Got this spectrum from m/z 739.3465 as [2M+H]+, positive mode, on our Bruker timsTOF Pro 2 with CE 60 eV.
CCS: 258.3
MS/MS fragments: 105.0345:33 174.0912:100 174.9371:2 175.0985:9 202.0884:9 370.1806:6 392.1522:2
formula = C20H23N3O4
fragments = 174.0912 C11H12NO+, 105.0345 C7H5O+
diagnostic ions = 105.0345 = benzoyl
smiles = O=C(C1CCCN1C(=O)c1ccccc1)N1CCC(c2cc(O)no2)CC1
